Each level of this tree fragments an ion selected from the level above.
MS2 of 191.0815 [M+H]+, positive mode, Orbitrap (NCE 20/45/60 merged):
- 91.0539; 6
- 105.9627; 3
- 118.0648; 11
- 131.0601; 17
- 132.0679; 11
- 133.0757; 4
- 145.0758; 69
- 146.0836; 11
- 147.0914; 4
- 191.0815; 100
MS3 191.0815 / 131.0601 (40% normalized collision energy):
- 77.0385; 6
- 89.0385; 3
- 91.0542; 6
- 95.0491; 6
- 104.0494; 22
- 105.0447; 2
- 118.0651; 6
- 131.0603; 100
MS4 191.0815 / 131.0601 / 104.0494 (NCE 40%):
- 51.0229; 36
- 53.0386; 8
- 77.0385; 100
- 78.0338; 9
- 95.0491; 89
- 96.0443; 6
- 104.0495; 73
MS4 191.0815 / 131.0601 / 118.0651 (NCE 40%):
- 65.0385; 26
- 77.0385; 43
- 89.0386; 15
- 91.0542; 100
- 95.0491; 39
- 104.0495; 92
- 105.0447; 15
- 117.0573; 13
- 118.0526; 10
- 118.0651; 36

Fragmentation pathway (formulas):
C10H11N2O2+, minus C2H4O2 gives C8H7N2+, minus CHN gives C7H6N+
1. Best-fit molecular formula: C10H10N2O2
2. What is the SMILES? O=C(O)Cn1cnc2cc(C)ccc21
3. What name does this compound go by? 2-(5-methyl-1H-1,3-benzodiazol-1-yl)acetic acid
